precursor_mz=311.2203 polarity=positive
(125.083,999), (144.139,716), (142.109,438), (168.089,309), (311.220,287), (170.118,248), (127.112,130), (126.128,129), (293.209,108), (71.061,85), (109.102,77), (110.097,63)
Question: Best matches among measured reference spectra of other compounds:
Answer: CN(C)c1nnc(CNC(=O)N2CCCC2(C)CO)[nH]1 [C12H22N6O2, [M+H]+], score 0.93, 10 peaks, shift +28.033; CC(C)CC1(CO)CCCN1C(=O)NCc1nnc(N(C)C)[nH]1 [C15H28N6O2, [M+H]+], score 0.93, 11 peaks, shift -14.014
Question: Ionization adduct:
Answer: [M+H]+
Question: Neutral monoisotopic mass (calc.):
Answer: 310.2117
Question: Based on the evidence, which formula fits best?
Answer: C14H26N6O2
Question: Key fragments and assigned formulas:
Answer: 144.139 C8H18NO+, 142.109 C5H12N5+, 125.083 C5H9N4+
Question: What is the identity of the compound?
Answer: N-{[5-(dimethylamino)-4H-1,2,4-triazol-3-yl]methyl}-2-(hydroxymethyl)-2-propylpyrrolidine-1-carboxamide
Question: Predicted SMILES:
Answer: CCCC1(CO)CCCN1C(=O)NCc1nnc(N(C)C)[nH]1
Question: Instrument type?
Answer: Bruker timsTOF Pro 2
Question: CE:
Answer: 20/40/60 eV combined
Question: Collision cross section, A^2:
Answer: 176.7
